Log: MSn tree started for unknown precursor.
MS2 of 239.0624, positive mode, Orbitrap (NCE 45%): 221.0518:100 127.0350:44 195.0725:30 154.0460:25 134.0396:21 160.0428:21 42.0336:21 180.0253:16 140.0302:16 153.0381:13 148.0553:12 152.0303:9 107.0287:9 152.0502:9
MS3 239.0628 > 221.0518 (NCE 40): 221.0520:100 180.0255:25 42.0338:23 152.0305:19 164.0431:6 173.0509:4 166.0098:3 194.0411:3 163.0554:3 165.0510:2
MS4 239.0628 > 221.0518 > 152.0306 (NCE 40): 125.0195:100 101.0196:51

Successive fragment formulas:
C11H9F2N2O2+ -(H2O)-> C11H7F2N2O+
Question: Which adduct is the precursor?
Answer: [M+H]+
Question: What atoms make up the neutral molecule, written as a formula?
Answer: C11H8F2N2O2
Question: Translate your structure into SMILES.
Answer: Fc1ccc(-c2nn(C)cc2C(=O)O)c(F)c1
